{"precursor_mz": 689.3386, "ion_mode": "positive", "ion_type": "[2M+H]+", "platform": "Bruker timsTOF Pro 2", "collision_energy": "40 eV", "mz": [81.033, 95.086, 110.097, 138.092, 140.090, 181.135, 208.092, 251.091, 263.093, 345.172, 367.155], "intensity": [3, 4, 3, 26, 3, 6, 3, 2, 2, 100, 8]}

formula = C18H21FN4O2
precursor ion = C36H43F2N8O4+
smiles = CC(NC(=O)N1CC2C(C1)C2(C)C)c1nc(-c2cccc(F)c2)no1
